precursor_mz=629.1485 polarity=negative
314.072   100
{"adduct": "[2M-H]-", "formula": "C13H17NO6S", "instrument": "Bruker timsTOF Pro 2", "collision_energy": "20 eV", "ccs": "230.0"}
